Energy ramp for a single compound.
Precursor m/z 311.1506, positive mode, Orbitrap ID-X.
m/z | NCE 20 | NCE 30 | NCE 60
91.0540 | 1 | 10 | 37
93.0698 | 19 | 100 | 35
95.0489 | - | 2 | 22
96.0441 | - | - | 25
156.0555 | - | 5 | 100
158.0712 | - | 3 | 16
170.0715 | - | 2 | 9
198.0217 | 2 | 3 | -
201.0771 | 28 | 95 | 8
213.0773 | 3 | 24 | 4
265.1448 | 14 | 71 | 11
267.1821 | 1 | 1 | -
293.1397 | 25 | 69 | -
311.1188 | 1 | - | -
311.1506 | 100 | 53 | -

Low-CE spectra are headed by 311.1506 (C17H19N4O2+); high-CE spectra are headed by 156.0555 (C9H6N3+).
Which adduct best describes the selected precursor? [M+H]+. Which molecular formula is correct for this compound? C17H18N4O2. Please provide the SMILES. O=C(c1ccnc(-c2ccccn2)n1)N1CCC2CCC(O)C21.
